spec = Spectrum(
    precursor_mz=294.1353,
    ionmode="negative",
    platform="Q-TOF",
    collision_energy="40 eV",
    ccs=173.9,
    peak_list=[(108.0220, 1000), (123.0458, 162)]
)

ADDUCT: [M-H]-
FORMULA: C15H21NO5
FRAGMENTS: 123.0458 C7H7O2-, 108.0220 C6H4O2-
SMILES: COc1ccccc1OC(C)CNC(=O)C(C)CC(=O)O
